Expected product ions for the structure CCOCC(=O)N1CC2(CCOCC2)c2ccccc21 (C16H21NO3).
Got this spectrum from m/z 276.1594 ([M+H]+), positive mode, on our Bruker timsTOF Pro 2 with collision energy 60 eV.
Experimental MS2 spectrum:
over 30%: 117.0589	130.0661	143.0738	144.0814	156.0819
5 to 30%: 91.0550	103.0549	106.0657	117.0712	118.0660	127.0555	128.0503	128.0624	141.0577	142.0656	154.0646	157.0903	158.0978	168.0829	170.0973
CCS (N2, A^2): 165.1
